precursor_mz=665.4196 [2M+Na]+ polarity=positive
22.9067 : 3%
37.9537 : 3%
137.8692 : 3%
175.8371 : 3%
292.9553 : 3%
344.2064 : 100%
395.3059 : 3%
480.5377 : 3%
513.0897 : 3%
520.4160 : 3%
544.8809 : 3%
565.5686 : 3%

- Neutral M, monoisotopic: 321.2165
- Chemical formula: C16H27N5O2
- Which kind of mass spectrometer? Bruker timsTOF Pro 2
- CE: 20/40/60 eV combined
- CCS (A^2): 291.6
